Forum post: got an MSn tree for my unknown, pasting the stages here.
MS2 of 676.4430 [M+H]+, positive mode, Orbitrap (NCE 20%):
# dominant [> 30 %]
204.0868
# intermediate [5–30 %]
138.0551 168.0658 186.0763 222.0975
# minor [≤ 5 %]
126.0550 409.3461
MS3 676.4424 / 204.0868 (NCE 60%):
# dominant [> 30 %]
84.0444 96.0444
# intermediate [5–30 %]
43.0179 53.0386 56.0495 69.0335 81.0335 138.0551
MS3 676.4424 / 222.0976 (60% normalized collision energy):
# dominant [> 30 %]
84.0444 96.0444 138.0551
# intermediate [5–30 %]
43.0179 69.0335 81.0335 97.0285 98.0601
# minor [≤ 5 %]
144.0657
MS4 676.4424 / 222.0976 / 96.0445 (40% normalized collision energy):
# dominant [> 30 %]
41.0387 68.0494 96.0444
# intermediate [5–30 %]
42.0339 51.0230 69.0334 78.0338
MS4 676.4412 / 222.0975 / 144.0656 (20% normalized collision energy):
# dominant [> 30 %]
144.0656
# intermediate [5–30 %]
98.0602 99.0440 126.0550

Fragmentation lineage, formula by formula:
C38H62NO9+, minus C30H48O4 gives C8H14NO5+
C38H62NO9+, minus C30H46O3 gives C8H16NO6+, minus C3H10O5 gives C5H6NO+
C38H62NO9+, minus C30H46O3 gives C8H16NO6+, minus C2H6O3 gives C6H10NO3+
Based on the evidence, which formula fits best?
C38H61NO9
Biosynthetic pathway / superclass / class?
Terpenoids / Triterpenoids
Annotation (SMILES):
CC(=O)NC1C(OC2CCC3(C)C(CCC4(C)C3CC=C3C5CC(C)(C)CCC5(C(=O)O)C(O)CC34C)C2(C)C)OC(CO)C(O)C1O
